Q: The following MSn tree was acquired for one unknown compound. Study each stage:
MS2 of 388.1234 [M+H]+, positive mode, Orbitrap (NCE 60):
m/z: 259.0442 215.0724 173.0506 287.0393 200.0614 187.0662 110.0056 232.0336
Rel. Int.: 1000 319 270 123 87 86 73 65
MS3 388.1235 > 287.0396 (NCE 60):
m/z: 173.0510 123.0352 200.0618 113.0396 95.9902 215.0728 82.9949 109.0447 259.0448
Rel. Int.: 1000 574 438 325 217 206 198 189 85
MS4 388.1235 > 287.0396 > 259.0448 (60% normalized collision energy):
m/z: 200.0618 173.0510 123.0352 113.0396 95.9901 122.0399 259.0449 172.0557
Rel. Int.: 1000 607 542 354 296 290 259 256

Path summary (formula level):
C18H19FN5O2S+ -(C5H11NO)-> C13H8FN4OS+ -(CO)-> C12H8FN4S+
Formula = C18H18FN5O2S
Smiles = O=C(CSc1nnc2ccc(-c3ccc(F)cc3)nn12)NCC1CCCO1
